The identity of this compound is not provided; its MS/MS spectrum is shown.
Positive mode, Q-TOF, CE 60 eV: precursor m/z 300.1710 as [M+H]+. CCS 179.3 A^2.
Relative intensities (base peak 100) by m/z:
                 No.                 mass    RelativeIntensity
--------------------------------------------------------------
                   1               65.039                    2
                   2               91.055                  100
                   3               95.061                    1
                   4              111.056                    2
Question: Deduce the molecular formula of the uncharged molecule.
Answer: C17H21N3O2
Question: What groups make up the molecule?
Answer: amide, benzene ring
Question: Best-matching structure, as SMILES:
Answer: c1cccc(C(CC)NC(=O)CCc2nnc(C3CC3)o2)c1
